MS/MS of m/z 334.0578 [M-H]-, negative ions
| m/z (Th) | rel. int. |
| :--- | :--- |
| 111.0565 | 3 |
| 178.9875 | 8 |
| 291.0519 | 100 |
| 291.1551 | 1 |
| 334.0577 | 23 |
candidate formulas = C16H17NO3S2 (+0.3 ppm), C13H13ClF3N3O2 (+0.7 ppm), C12H15ClFN3O5 (-10.0 ppm); 83 CHNOPSFCl formulas within 10 ppm
formula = C13H13ClF3N3O2
groups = amide; urea; benzene ring; pyrrolidine; trifluoromethyl; aryl chloride
smiles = NC(=O)N1CCC(NC(=O)c2cc(Cl)cc(C(F)(F)F)c2)C1
instrument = Bruker timsTOF Pro 2
collision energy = 20 eV
ccs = 175.3
